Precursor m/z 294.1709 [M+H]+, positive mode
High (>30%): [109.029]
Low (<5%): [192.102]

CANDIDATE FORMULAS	C16H23NO4 (+3.1 ppm), C14H28FNS2 (-3.7 ppm), C14H25F2NOS (+3.9 ppm), C14H20FN5O (-5.3 ppm), C10H24N5O3P (+6.6 ppm); 15 CHNOPSFCl formulas within 10 ppm
FORMULA	C16H23NO4
GROUPS	amide, piperidine, furan
SMILES	Cc1occc1C(=O)N1CCC(OCC2CCOC2)CC1
INSTRUMENT	Bruker timsTOF Pro 2
COLLISION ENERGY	40 eV
CCS	160.0
